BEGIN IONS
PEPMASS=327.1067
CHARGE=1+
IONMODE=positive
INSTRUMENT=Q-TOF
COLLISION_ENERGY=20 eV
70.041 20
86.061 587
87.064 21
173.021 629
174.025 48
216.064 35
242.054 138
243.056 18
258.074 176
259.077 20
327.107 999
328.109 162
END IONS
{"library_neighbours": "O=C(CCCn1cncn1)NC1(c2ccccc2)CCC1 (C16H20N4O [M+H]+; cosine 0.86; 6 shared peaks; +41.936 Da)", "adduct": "[M+H]+", "formula": "C14H13F3N4O2", "fragments": "258.074 C12H11F3NO2+, 173.021 C8H4F3O+, 86.061 C4H8NO+", "groups": "amide; benzene ring; morpholine; aryl fluoride", "smiles": "O=C(c1ccc(C(F)F)c(F)c1)N1CCOCC1c1nc[nH]n1"}
